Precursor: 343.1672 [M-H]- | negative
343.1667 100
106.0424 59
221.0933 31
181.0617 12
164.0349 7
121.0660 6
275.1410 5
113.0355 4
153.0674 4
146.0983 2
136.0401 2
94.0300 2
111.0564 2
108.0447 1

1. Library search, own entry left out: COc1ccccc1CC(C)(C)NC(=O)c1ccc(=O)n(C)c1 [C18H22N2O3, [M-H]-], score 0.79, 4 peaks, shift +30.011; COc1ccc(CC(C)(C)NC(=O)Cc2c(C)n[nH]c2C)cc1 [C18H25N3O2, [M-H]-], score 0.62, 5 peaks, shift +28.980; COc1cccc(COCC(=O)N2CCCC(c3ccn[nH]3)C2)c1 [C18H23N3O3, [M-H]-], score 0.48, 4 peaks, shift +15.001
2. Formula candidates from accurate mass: C12H24N8O2S (+0.5 ppm), C19H24N2O4 (+2.5 ppm), C14H25ClN6O2 (+5.0 ppm), C13H25N6O3P (+5.5 ppm), C16H26ClFN4O (-10.0 ppm); 53 CHNOPSFCl formulas within 10 ppm
3. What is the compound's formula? C19H24N2O4
4. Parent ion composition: C19H23N2O4-
5. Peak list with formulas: 221.0933 C11H13N2O3-, 181.0617 C8H9N2O3-, 106.0424 C7H6O-
6. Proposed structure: COc1ccccc1CC(C)(C)NC(=O)C(C)NC(=O)c1ccoc1
7. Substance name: 2-[(furan-3-yl)formamido]-N-[1-(2-methoxyphenyl)-2-methylpropan-2-yl]propanamide
8. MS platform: Bruker timsTOF Pro 2
9. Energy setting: 20/40/60 eV combined
10. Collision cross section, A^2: 181.2
